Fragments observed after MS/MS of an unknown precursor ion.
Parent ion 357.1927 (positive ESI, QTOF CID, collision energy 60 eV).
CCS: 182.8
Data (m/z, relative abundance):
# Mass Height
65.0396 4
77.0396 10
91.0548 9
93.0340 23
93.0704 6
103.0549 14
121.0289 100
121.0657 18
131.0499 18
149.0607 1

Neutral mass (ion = [M+H]+): 357.1927 - 1.0073 = 356.1854 Da.
For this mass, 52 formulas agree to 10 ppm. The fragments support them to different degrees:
C12H24N10OS -0.3 ppm, 100%
C16H25FN4O4 -1.6 ppm, 100%
C19H24N4O3 +1.6 ppm, 100%
C17H29N2O4P -3.0 ppm, 100%
Parsimony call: C19H24N4O3 (+1.6 ppm, RDBE 10) beats C12H24N10OS, which covers the fragments equally but needs more heteroatom kinds.
Going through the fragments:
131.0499 C9H7O+, loss of C10H18N4O2
121.0657 C8H9O+, loss of C11H16N4O2
121.0289 C7H5O2+, loss of C12H20N4O
103.0549 C8H7+, loss of C11H18N4O3
93.0340 C6H5O+, loss of C13H20N4O2
91.0548 C7H7+, loss of C12H18N4O3
77.0396 C6H5+, loss of C13H20N4O3; phenyl
Structure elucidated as CCOc1ccccc1C(=O)N1CCCC(n2ccc(C(=O)NC)n2)C1; its formula is C19H24N4O3.
